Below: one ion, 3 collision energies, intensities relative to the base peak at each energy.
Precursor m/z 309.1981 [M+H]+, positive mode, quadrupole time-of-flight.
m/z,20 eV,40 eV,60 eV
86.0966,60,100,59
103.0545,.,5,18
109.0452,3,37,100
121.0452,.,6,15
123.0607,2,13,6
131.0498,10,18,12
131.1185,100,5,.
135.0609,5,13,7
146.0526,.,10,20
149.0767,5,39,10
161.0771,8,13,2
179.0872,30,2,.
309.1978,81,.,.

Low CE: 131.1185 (C6H15N2O+) most intense. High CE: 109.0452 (C7H6F+) most intense.
1. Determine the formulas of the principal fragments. 179.0872 C11H12FO+, 161.0771 C11H10F+, 149.0767 C10H10F+, 146.0526 C10H7F+, 135.0609 C9H8F+, 131.1185 C6H15N2O+, 123.0607 C8H8F+, 121.0452 C8H6F+
2. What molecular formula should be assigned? C17H25FN2O2
3. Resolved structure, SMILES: CCN(CC)CC(=O)NC1(c2cccc(F)c2)CCOCC1
